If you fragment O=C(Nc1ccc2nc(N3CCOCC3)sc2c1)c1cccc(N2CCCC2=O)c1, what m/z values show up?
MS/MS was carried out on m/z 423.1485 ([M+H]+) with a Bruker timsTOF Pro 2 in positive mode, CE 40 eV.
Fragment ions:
160.0763 : 18 "C10H10NO+"; 162.0917 : 9 "C10H12NO+"; 188.0712 : 100 "C11H10NO2+"; 234.0702 : 4 "C11H12N3OS+"; 379.1227 : 5 "C20H19N4O2S+"; 405.1374 : 4 "C22H21N4O2S+"; 423.1496 : 53 "C22H23N4O3S+"
Collision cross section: 214.1
